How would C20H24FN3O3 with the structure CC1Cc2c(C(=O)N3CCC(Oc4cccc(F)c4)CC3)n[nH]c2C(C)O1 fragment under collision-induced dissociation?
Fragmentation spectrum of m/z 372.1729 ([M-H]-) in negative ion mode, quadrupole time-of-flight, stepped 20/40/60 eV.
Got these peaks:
big peaks (over 30%): [111.025 [C6H4FO-] 372.172 [C20H23FN3O3-]]
mid-size peaks (5 to 30%): [216.114 [C12H14N3O-] 260.140 [C14H18N3O2-]]
small peaks (up to 5%): [91.019 [C6H3O-]]
Collision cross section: 212.7
